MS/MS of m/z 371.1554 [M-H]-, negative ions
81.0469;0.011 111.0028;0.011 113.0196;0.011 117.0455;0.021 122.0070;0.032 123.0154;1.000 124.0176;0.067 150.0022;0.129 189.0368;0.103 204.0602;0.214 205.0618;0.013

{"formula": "C19H24N4O2S", "groups": "amide, benzene ring, imidazole", "smiles": "n1ccn(C)c1Sc1ccc(NC(=O)C2(NC(C)=O)CCCCC2)cc1", "instrument": "Bruker timsTOF Pro 2", "collision_energy": "60 eV", "ccs": "197.9"}
